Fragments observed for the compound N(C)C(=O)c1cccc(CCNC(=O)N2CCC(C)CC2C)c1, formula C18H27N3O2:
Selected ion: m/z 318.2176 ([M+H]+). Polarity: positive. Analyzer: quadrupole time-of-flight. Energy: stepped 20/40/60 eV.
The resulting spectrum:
97.102[5] 112.113[13] 114.129[100] 140.108[54] 318.218[17]
CCS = 170.1
